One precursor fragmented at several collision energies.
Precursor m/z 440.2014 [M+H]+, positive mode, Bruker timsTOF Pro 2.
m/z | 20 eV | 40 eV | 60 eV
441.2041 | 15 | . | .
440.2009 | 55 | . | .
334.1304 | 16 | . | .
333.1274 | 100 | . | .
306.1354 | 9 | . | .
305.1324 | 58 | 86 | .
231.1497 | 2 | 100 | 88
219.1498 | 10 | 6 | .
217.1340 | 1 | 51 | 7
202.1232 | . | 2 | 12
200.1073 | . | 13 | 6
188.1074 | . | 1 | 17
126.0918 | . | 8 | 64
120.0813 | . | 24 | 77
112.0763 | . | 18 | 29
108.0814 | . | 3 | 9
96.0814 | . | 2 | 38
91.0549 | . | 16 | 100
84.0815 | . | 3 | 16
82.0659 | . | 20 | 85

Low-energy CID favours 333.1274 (C17H21N2O3S+), whereas high-energy CID favours 91.0549 (C7H7+).
Fragments: 333.1274 C17H21N2O3S+, 231.1497 C14H19N2O+, 219.1498 C13H19N2O+, 217.1340 C13H17N2O+, 202.1232 C13H16NO+, 200.1073 C13H14NO+, 188.1074 C12H14NO+, 126.0918 C7H12NO+
Formula: C24H29N3O3S
Smiles: Cc1ccc(NC(=O)CSCC(=O)N2CCC(C(=O)NCc3ccccc3)CC2)cc1
